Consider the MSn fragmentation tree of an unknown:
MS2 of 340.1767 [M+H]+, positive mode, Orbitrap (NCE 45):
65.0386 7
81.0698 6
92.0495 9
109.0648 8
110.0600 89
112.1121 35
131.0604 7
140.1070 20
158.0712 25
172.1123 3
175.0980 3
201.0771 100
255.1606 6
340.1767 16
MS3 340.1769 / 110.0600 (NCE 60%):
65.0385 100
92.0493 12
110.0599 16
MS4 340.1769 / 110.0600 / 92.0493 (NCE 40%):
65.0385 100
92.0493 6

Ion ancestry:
C18H22N5O2+, minus C12H14N4O gives C6H8NO+, minus H2O gives C6H6N+
1. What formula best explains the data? C18H21N5O2
2. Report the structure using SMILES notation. CN1C(=O)N(c2ccnn2Cc2ccccn2)C(=O)C12CCCCC2
